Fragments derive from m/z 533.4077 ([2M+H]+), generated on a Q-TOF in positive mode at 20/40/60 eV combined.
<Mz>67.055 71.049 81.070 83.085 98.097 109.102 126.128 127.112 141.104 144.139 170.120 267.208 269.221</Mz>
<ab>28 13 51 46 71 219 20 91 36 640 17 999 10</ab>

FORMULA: C15H26N2O2
FRAGMENTS: 267.208 C15H27N2O2+; 144.139 C8H18NO+; 141.104 C7H13N2O+; 127.112 C8H15O+; 109.102 C8H13+; 98.097 C6H12N+; 83.085 C6H11+; 81.070 C6H9+
SMILES: CC(C)C1OCCC1CNC(=O)NC1CC=CCC1
